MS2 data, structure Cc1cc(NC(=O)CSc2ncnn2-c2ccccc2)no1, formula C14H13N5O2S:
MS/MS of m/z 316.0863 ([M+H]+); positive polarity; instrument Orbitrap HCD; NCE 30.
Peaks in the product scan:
strong (>30%): 190.043 [C9H8N3S+] 208.054 218.038 [C10H8N3OS+]
medium (5-30%): 99.055 [C4H7N2O+] 163.032 178.043 [C8H8N3S+]
